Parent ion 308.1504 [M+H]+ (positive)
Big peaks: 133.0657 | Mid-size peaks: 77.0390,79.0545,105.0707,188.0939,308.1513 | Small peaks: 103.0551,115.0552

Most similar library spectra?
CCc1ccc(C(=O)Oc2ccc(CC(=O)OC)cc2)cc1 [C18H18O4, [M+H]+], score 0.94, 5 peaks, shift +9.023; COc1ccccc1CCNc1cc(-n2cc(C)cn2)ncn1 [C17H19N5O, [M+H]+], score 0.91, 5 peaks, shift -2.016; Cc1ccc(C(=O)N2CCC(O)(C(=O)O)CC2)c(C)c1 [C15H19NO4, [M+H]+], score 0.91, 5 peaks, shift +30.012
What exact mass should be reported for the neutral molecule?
307.1433
Anyone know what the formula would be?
C17H17N5O
Report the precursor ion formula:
C17H18N5O+
Which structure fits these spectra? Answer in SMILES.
c1nc(NCc2ccc3c(c2)CCO3)c2ncn(C3CC3)c2n1
What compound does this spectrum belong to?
9-cyclopropyl-N-[(2,3-dihydro-1-benzofuran-5-yl)methyl]-9H-purin-6-amine
MS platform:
Bruker timsTOF Pro 2
Which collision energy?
stepped 20/40/60 eV
CCS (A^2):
174.4
